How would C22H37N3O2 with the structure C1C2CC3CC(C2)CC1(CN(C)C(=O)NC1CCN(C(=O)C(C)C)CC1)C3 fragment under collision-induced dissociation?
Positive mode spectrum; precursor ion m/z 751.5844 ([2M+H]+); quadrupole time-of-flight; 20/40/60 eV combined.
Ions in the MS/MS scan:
149.1329,18 "C11H17+"
153.1394,4 "C9H17N2+"
180.1753,13 "C12H22N+"
197.1291,13 "C10H17N2O2+"
376.2975,100 "C22H38N3O2+"
Ion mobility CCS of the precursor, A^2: 283.6
